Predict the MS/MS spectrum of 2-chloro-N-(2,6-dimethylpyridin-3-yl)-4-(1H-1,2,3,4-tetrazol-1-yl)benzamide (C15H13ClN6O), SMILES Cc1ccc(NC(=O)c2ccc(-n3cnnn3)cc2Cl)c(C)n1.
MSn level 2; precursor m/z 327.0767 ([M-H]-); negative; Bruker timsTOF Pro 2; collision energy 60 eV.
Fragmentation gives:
65.015 <9.8>,
88.019 <7.5> <C6H2N->,
114.021 <3.7> <C7H2N2->,
115.030 <100.0> <C7H3N2->,
149.997 <3.3>,
151.007 <6.8>
